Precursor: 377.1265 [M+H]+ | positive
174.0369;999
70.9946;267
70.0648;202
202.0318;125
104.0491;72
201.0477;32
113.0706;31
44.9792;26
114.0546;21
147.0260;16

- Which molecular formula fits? C17H20N4O4S
- Substructures: carboxylic acid; amide; urea; benzene ring; thiazole
- Any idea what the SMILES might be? NC(=O)NCCCC(NC(=O)Cc1csc(-c2ccccc2)n1)C(=O)O
- Instrument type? Orbitrap ID-X
- Collision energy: 60% (normalized)
